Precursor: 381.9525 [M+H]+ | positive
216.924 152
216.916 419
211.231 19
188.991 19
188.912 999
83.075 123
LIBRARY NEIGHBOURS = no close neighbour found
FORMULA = C12H13BrClNO4S
PRECURSOR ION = C12H14BrClNO4S+
RDBE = 6
SMILES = O=C(O)C1CCCN(S(=O)(=O)c2cc(Cl)ccc2Br)C1
NAME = 1-(2-bromo-5-chlorobenzenesulfonyl)piperidine-3-carboxylic acid
INSTRUMENT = Bruker timsTOF Pro 2
COLLISION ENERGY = 60 eV
CCS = 165.4
